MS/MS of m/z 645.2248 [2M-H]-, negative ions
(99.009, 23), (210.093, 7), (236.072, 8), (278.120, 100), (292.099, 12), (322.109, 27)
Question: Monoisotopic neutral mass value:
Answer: 323.1158
Question: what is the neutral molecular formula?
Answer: C19H17NO4
Question: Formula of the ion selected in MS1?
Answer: C38H33N2O8-
Question: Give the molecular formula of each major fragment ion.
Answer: 322.109 C19H16NO4-, 278.120 C18H16NO2-, 99.009 C4H3O3-
Question: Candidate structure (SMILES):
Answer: O=C(O)C1CC(=O)N(c2cccc(-c3ccc4c(c3)CCO4)c2)C1
Question: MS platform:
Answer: Bruker timsTOF Pro 2
Question: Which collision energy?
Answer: 60 eV
Question: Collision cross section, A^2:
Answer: 240.9
